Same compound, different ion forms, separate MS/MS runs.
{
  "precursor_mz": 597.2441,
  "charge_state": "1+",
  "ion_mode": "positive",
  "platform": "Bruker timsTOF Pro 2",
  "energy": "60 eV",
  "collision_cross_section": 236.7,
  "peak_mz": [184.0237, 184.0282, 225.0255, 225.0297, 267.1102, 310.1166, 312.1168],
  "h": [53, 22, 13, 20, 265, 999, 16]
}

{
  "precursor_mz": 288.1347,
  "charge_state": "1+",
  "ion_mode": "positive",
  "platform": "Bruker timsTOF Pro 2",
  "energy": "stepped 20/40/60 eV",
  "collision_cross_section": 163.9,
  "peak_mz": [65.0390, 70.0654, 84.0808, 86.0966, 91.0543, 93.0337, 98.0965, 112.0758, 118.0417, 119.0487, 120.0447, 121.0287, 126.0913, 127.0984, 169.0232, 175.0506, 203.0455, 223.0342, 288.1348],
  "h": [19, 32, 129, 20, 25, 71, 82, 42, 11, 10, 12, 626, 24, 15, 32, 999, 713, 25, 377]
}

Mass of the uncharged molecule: 287.1274 from 597.2441 as [2M+Na]+; 287.1274 from 288.1347 as [M+H]+.
FORMULA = C15H17N3O3
FRAGMENTS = from the [M+H]+ precursor, 203.0455 C10H7N2O3+, 175.0506 C9H7N2O2+, 98.0965 C6H12N+, 93.0337 C6H5O+, 84.0808 C5H10N+
SMILES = O=C(COc1ccccc1-c1nnco1)N1CCCCC1
